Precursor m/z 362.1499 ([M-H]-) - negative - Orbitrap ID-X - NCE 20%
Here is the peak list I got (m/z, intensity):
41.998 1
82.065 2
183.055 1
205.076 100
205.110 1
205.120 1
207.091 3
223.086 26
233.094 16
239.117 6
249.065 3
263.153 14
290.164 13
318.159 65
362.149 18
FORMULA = C21H21N3O3
RDBE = 13
CLASS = Organic acids and derivatives > Carboxylic acids and derivatives > Amino acids, peptides, and analogues
GROUPS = carboxylic acid; amide; benzene ring; pyridine
NAME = (S)-4-methyl-2-(2-(pyridin-2-yl)quinoline-4-carboxamido)pentanoic acid
SMILES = CC(C)CC(NC(=O)c1cc(-c2ccccn2)nc2ccccc12)C(=O)O
